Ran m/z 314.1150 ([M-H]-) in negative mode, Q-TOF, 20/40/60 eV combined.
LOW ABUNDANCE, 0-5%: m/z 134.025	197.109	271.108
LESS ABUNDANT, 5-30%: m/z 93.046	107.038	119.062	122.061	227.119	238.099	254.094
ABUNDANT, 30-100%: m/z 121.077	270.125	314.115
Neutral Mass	315.1219
Precursor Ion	C16H16N3O4-
Fragments	270.125 C15H16N3O2-; 254.094 C14H12N3O2-; 122.061 C7H8NO-; 121.077 C7H9N2-; 107.038 C6H5NO-
Neutral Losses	CO2 (carbon dioxide) to 270.125
Formula	C16H17N3O4
Smiles	COc1cc(NC(=O)c2n[nH]c3c2CCCC3)ccc1C(=O)O
Name	2-methoxy-4-(4,5,6,7-tetrahydro-1H-indazole-3-amido)benzoic acid
